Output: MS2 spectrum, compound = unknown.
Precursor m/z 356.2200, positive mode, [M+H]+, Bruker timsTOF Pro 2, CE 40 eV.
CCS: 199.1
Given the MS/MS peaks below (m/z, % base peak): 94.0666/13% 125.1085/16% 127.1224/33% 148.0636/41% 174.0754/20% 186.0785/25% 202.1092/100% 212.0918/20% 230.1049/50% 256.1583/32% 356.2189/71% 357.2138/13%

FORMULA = C18H25N7O
SMILES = CN1CC2CCC(C1)N2C(=O)C1CCN(c2ccc3nncn3n2)CC1
